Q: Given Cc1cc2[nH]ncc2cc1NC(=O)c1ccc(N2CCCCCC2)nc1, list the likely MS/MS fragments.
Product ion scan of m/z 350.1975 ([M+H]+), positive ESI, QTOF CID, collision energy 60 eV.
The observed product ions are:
mzs: [280.119,251.092,233.082,203.118,176.131,175.124,161.072,147.078,147.056,146.072,133.040,131.060,121.040,119.060,107.061,106.052,105.045,98.096,93.045,78.034]
intensities: [13,10,8,38,8,9,8,8,14,15,100,9,95,12,14,21,18,8,19,39]
assignment: ["C15H14N5O+","C14H11N4O+","C14H9N4+","C12H15N2O+","C11H16N2+","C11H15N2+","C9H9N2O+",null,"C8H7N2O+","C8H8N3+","C7H5N2O+","C8H7N2+","C6H5N2O+","C7H7N2+","C6H7N2+","C6H6N2+","C6H5N2+","C6H12N+","C5H5N2+","C5H4N+"]
CCS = 191.8
